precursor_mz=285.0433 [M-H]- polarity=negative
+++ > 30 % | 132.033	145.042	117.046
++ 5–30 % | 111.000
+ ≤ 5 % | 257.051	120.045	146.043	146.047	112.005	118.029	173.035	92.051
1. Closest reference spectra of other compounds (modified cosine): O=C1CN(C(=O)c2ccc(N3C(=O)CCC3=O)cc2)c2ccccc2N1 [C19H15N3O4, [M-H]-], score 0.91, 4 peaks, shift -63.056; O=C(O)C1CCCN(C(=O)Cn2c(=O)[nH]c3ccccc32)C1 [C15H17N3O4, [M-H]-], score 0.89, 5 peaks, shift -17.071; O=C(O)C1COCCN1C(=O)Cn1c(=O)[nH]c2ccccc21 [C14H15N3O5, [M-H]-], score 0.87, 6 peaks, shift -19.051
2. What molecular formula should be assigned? C15H11ClN2O2
3. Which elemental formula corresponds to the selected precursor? C15H10ClN2O2-
4. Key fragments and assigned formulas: 257.051 C14H10ClN2O-; 145.042 C8H5N2O-; 132.033 C7H4N2O-; 117.046 C7H5N2-; 111.000 C6H4Cl-
5. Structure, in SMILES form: C1C(=O)Nc2ccccc2N1C(=O)c1ccc(Cl)cc1
6. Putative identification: 4-(4-chlorobenzoyl)-1,2,3,4-tetrahydroquinoxalin-2-one
7. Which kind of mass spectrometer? Bruker timsTOF Pro 2
8. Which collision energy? 40 eV
9. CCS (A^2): 164.2
